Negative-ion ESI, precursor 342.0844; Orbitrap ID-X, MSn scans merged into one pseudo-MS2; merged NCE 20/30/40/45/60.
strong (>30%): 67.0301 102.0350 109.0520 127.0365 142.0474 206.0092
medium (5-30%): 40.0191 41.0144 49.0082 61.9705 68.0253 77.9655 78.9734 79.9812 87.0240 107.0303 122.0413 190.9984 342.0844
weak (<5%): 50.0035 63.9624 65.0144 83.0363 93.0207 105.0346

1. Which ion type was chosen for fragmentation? [M-H]-
2. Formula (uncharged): C13H15F2N5O2S
3. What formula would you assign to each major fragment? 206.0092 C7H6F2NO2S-, 127.0365 C7H5F2-, 109.0520 C4H5N4-
4. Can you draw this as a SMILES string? O=S(=O)(c1cccc(C(F)F)c1)N1CCN(c2ncn[nH]2)CC1
5. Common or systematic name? 1-[3-(difluoromethyl)benzenesulfonyl]-4-(1H-1,2,4-triazol-3-yl)piperazine
